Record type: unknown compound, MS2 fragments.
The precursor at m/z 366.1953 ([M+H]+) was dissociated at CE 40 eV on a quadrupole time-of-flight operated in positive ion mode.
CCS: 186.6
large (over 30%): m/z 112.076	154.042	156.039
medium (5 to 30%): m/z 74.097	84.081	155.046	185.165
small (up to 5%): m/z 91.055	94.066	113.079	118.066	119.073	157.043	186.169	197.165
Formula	C19H28ClN3O2
Smiles	Cc1ccc(Cl)c(NCC(=O)N2CCC(C(=O)N(C)C(C)C)CC2)c1
